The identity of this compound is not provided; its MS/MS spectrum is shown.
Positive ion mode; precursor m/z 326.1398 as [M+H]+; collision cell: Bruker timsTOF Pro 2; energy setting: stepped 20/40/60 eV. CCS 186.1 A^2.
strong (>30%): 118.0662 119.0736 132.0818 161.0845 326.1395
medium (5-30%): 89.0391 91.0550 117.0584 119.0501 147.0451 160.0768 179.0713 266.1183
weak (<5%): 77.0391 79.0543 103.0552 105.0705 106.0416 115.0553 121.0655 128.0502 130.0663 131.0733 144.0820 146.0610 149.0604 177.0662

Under [M+H]+, neutral M equals 326.1398 - 1.0073 = 325.1325 Da.
Filtering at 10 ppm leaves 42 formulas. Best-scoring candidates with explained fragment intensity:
C16H20FNO5 -0.1 ppm, 100%
C12H19N7O2S +1.3 ppm, 100%
C19H19NO4 +3.4 ppm, 100%
Equal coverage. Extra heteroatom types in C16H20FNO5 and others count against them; C19H19NO4 stands (+3.4 ppm, RDBE 11).
Assigned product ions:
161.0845 C10H11NO+, loss of C9H9O3
132.0818 C9H10N+, loss of C10H10O4
119.0736 C8H9N+, loss of C11H11O4
118.0662 C8H8N+, loss of C11H12O4
91.0550 C7H7+, loss of C12H13NO4; benzyl/tropylium
Structural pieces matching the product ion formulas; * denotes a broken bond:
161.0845 *CC(=O)N1CCc2ccccc21
119.0736 *N1CCc2ccccc21
118.0662 *N1CCc2ccccc21
The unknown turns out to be methyl 2-{4-[2-(2,3-dihydro-1H-indol-1-yl)-2-oxoethoxy]phenyl}acetate; its formula is C19H19NO4 and its SMILES is COC(=O)Cc1ccc(OCC(=O)N2CCc3ccccc32)cc1.
